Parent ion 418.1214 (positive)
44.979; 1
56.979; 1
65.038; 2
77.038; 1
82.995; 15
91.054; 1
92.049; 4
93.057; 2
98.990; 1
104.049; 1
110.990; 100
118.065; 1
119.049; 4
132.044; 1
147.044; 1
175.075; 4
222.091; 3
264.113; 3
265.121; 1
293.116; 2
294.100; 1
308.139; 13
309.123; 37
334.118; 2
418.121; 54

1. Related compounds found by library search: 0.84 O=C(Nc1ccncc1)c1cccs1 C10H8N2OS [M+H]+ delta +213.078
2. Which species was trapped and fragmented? [M+H]+
3. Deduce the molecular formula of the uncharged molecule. C23H19N3O3S
4. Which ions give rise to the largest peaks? 308.139 C18H18N3O2+, 110.990 C5H3OS+, 82.995 C4H3S+
5. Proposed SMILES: s1cccc1C(=O)Nc1c(-c2ccc(OC)cc2)c(=O)c(C)nn1-c1ccccc1
6. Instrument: Orbitrap ID-X, MSn scans merged into one pseudo-MS2
7. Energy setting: NCE 20/40/45/60 merged
